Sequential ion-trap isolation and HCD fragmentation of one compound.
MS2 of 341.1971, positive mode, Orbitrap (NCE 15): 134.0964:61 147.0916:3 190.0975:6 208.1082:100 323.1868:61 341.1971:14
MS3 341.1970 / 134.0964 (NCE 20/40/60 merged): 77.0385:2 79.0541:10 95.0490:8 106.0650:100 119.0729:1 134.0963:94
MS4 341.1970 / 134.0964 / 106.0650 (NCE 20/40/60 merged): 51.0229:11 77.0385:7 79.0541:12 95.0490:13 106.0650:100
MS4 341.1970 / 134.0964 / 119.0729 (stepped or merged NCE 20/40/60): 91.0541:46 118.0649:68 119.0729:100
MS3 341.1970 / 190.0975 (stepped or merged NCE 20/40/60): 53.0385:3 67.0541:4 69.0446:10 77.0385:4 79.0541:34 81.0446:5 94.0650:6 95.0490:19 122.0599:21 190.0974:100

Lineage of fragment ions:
C19H25N4O2+, minus C10H13N3O2 gives C9H12N+, minus C2H4 gives C7H8N+
C19H25N4O2+, minus C10H13N3O2 gives C9H12N+, minus CH3 gives C8H9N+
C19H25N4O2+, minus C9H13NO gives C10H12N3O+
Which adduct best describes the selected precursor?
[M+H]+
Formula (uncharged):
C19H24N4O2
Canonical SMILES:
O=C(NC1CC(Cn2cccn2)CC1O)N1CCCc2ccccc21
